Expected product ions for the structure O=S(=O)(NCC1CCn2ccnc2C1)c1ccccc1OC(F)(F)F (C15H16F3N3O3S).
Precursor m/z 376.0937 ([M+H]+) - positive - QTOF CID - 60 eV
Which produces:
SMALL, below 5%:
106.053 [C6H6N2+]	119.061	133.077	150.104
MEDIUM, 5-30%:
83.061 [C4H7N2+]	107.061 [C6H7N2+]
LARGE, above 30% of base peak:
121.077
CCS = 173.0
